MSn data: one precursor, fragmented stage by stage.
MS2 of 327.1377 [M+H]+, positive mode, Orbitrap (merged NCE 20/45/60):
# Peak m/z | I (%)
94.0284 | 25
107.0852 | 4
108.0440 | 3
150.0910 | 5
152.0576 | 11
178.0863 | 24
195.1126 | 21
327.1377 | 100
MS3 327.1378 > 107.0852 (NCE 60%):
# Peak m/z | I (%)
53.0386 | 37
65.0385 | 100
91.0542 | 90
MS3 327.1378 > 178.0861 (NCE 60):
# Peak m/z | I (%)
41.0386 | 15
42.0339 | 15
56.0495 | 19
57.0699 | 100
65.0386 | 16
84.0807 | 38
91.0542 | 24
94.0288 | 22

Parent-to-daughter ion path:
C15H23N2O4S+ -(C5H11NO2S)-> C10H12NO2+
Write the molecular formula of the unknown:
C15H22N2O4S
Proposed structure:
CC(C)Cc1cc(C(=O)NC2(C)CCS(=O)(=O)C2)cc(=O)[nH]1
